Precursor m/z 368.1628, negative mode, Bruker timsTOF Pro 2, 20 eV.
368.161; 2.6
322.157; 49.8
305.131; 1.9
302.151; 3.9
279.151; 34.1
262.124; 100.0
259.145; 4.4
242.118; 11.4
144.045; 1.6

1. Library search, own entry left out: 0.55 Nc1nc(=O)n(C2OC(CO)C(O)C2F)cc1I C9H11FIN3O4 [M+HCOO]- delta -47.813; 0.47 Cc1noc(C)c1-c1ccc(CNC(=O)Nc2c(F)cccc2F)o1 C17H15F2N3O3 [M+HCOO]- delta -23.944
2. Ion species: [M-H]-
3. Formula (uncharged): C20H23N3O4
4. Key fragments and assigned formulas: 322.157 C19H20N3O2-, 302.151 C16H20N3O3-, 279.151 C18H19N2O-, 242.118 C15H16NO2-
5. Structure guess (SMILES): Cc1c(C(=O)O)cnn1-c1ccc(C(=O)NC2CCCC3OCCC23)cc1
